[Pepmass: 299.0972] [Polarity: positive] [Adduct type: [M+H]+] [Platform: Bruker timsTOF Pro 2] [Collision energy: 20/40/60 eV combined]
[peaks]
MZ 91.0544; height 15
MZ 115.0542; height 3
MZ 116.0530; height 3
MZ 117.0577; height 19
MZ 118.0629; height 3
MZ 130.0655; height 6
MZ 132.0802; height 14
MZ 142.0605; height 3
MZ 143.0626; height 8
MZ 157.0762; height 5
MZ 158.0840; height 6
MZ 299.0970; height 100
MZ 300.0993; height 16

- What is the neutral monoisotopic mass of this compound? 298.0888
- What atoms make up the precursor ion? C15H15N4OS+
- Annotate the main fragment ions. 132.0802 C9H10N+, 130.0655 C9H8N+, 117.0577 C8H7N+, 115.0542 C9H7+, 91.0544 C7H7+
- m/z 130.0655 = C9H8N+
- What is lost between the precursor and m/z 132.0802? C6H5N3OS
- Any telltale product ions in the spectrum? 91.0544 = benzyl/tropylium
- Formula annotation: C15H14N4OS
- double_bond_equivalents: 11
- Notes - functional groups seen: aniline nitrogen; benzene ring; pyrimidine
- Give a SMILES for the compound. O=c1cc(C)nc2sc(N3c4ccccc4CC3C)nn12
